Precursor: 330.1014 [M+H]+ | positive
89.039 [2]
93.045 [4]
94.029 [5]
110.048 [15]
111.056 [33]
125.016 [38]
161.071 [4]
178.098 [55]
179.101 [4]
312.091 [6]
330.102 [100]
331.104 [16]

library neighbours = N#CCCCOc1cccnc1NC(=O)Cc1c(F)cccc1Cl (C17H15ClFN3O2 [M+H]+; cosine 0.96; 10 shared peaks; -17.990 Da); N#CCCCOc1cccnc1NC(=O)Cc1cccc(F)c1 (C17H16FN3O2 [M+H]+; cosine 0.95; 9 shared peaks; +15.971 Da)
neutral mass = 329.0931
formula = C17H16ClN3O2
smiles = N#CCCCOc1cccnc1NC(=O)Cc1ccccc1Cl
name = 2-(2-chlorophenyl)-N-[3-(3-cyanopropoxy)pyridin-2-yl]acetamide
instrument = Bruker timsTOF Pro 2
collision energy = 20/40/60 eV combined
ccs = 172.7
